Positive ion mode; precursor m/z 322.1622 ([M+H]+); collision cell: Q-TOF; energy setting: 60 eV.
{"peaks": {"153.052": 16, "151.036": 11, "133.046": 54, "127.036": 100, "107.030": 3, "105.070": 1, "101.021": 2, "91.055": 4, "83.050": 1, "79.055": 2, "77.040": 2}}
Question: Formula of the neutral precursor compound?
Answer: C18H21F2NO2
Question: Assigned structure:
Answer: CC1(C)C(NC(=O)C2CC2c2c(F)cccc2F)C2CCOC21
